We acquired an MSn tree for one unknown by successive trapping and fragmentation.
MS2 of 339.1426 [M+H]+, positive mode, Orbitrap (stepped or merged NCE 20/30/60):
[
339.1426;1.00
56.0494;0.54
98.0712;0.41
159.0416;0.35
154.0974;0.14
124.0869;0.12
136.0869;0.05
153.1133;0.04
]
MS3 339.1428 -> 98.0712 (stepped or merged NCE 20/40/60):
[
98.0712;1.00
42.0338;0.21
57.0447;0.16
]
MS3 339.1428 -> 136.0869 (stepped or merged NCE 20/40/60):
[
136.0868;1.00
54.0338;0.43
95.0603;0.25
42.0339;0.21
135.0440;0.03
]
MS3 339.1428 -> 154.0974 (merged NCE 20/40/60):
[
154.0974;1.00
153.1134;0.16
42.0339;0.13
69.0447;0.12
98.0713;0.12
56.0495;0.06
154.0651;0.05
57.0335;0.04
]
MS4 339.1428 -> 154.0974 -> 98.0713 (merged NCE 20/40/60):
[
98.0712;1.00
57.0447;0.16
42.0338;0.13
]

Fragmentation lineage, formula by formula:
C16H18F3N4O+ -(C12H10F3NO)-> C4H8N3+
C16H18F3N4O+ -(C9H8F3NO)-> C7H10N3+
Question: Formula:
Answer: C16H17F3N4O
Question: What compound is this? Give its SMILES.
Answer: Cc1nc(C)n(C2CN(C(=O)Cc3ccccc3C(F)(F)F)C2)n1
Question: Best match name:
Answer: 1-[3-(3,5-dimethyl-1H-1,2,4-triazol-1-yl)azetidin-1-yl]-2-[2-(trifluoromethyl)phenyl]ethan-1-one
